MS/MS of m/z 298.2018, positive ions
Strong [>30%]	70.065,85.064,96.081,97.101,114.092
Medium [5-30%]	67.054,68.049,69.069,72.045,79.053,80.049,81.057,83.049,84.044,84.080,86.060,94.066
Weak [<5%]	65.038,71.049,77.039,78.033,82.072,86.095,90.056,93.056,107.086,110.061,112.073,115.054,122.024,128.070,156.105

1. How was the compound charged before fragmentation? [M+H]+
2. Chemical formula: C16H27NO4
3. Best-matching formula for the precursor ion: C16H28NO4+
4. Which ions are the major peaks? 114.092 C6H12NO+; 97.101 C7H13+; 96.081 C6H10N+; 85.064 C5H9O+; 84.080 C5H10N+; 70.065 C4H8N+; 69.069 C5H9+; 67.054 C5H7+
5. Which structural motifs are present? carboxylic acid; amide
6. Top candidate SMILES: CC1CCCC(C(=O)N(CCC(=O)O)CC2CCCO2)C1
7. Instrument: Bruker timsTOF Pro 2
8. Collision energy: 60 eV
9. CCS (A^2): 172.0
